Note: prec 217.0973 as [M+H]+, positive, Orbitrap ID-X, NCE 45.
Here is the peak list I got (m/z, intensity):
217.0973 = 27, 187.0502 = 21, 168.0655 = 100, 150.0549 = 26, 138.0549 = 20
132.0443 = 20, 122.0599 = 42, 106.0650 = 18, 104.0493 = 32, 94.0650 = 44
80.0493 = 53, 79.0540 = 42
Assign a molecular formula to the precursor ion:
C12H13N2O2+
Major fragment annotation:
187.0502 C10H7N2O2+
Suggest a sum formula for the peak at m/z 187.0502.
C10H7N2O2+
From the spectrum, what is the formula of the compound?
C12H12N2O2
Count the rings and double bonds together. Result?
8
Identify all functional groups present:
carboxylic acid, pyridine, imidazole
Which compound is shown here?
3-cyclopropyl-5-methylimidazo[1,5-a]pyridine-6-carboxylic acid
Putative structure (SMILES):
Cc1c(C(=O)O)ccc2cnc(C3CC3)n12
